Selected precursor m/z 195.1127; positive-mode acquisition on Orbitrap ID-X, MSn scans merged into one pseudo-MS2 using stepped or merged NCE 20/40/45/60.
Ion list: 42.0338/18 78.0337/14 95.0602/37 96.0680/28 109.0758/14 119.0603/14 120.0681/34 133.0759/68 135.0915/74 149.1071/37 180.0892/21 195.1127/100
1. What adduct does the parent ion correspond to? [M+H]+
2. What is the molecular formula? C10H14N2O2
3. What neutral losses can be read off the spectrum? CH2O2 (formic acid (or H2O + CO)) to 149.1071
4. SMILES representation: Cc1cn2c(n1)C(C)CC(C(=O)O)C2
